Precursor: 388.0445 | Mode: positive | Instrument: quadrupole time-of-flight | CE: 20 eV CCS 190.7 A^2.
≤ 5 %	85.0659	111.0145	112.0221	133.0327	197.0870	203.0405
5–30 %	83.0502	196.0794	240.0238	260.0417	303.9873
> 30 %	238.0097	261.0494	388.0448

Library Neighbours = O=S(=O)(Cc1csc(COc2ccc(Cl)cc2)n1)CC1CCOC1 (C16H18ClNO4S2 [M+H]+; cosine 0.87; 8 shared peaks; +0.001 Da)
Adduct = [M+H]+
Formula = C16H18ClNO4S2
Fragments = 303.9873 C11H11ClNO3S2+, 260.0417 C10H14NO3S2+, 240.0238 C11H11ClNOS+, 238.0097 C11H9ClNOS+, 83.0502 C5H7O+
Groups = sulfone, benzene ring, thiazole, aryl chloride
Smiles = c1cc(Cl)ccc1OCc1nc(CS(=O)(=O)C2CCOCC2)cs1
